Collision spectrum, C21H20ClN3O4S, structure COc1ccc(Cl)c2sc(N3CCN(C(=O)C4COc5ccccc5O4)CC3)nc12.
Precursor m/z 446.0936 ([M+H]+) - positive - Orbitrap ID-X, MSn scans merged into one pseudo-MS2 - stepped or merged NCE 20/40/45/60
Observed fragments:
m=43.018 h=21 C2H3O+
m=55.018 h=11 C3H3O+
m=70.065 h=15 C4H8N+
m=98.060 h=13 C5H8NO+
m=107.049 h=13 C7H7O+
m=135.044 h=47 C8H7O2+
m=224.988 h=38 C9H6ClN2OS+
m=225.996 h=19
m=241.020 h=49 C10H10ClN2OS+
m=284.062 h=92 C12H15ClN3OS+
m=338.072 h=32 C15H17ClN3O2S+
m=446.093 h=100 C21H21ClN3O4S+
